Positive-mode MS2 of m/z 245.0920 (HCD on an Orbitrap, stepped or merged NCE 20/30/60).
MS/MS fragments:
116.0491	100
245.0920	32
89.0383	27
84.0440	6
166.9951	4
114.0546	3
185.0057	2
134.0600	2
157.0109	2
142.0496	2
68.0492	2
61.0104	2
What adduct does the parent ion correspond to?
[M+H]+
Neutral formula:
C13H12N2O3
Peak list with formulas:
116.0491 C8H6N+, 89.0383 C7H5+, 84.0440 C4H6NO+
Total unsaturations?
9
SMILES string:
N#Cc1cccc(CN2C(=O)CCC2C(=O)O)c1
